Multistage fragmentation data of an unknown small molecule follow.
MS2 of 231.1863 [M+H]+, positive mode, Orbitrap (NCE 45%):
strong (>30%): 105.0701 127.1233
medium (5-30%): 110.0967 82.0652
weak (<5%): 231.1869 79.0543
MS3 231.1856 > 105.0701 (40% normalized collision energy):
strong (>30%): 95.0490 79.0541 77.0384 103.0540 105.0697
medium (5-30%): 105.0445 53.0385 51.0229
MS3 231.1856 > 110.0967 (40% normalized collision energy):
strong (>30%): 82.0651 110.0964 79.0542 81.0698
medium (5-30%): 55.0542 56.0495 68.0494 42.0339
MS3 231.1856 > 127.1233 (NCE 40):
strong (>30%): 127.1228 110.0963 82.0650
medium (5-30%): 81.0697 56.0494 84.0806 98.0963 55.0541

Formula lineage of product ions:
C15H23N2+ -(C7H14N2)-> C8H9+
C15H23N2+ -(C8H11N)-> C7H12N+
C15H23N2+ -(C8H8)-> C7H15N2+
Formula: C15H22N2
Name: (R)-N-((S)-1-phenylethyl)quinuclidin-3-amine
Smiles: CC(NC1CN2CCC1CC2)c1ccccc1
